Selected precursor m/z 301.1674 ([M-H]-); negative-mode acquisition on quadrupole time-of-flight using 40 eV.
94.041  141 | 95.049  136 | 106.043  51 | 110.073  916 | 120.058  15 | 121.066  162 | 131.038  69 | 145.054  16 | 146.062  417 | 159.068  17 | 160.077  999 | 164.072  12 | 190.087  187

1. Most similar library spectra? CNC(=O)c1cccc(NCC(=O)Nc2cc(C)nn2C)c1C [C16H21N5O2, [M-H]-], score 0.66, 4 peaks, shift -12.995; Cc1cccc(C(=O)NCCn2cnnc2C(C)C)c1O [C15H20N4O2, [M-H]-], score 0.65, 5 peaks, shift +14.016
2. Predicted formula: C16H22N4O2
3. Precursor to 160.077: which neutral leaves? C6H11N3O
4. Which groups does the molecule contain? amide, phenol, benzene ring
5. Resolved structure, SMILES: CCc1cc(C(=O)NCCn2cnnc2C(C)C)ccc1O
6. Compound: 3-ethyl-4-hydroxy-N-{2-[3-(propan-2-yl)-4H-1,2,4-triazol-4-yl]ethyl}benzamide
